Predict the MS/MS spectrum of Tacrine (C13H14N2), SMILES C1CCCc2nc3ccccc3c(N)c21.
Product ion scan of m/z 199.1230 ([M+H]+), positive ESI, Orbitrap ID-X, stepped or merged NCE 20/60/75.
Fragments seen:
199.123 100
171.092 30
144.081 28
183.092 6
197.107 4
158.084 3
143.073 3
130.065 3
182.084 3
116.049 2
157.076 2
